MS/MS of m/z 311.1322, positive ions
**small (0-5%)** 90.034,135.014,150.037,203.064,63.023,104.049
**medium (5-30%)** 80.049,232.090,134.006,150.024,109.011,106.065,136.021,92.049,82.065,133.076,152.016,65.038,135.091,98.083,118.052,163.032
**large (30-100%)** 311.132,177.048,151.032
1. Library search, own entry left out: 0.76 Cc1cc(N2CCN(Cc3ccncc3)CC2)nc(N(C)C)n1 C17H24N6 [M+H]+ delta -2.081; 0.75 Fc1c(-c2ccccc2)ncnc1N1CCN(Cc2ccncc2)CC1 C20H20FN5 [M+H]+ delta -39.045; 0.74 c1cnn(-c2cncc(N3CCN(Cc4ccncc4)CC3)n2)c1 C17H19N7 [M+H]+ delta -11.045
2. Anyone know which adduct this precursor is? [M+H]+
3. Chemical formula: C17H18N4S
4. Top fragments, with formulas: 232.090 C12H14N3S+; 177.048 C9H9N2S+; 151.032 C7H7N2S+; 134.006 C7H4NS+; 80.049 C5H6N+
5. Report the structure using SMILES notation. c1ccc2c(N3CCN(Cc4ccncc4)CC3)nsc2c1
6. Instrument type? Orbitrap ID-X, MSn scans merged into one pseudo-MS2
7. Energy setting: merged NCE 20/40/45/60
